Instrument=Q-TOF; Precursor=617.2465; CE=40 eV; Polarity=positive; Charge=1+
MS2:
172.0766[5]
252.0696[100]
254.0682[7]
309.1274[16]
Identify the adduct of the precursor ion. [2M+H]+. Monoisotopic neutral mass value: 308.1195. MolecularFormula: C15H20N2O3S. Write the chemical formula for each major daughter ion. 252.0696 C12H14NO3S+; 172.0766 C11H10NO+. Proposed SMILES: CS(=O)(=O)N(Cc1ccc(C(=O)NC2CC2)cc1)C1CC1.
